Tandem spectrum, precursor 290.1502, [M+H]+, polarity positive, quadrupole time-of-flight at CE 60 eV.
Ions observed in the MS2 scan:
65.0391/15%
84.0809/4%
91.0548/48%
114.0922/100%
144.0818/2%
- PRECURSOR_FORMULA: C15H20N3O3+
- For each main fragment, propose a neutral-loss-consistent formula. 114.0922 C6H12NO+, 91.0548 C7H7+, 65.0391 C5H5+
- Going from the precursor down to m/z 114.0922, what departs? C9H8N2O2
- Molecular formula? C15H19N3O3
- Proposed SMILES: COc1cccc(-c2noc(CN3CCOCC3C)n2)c1
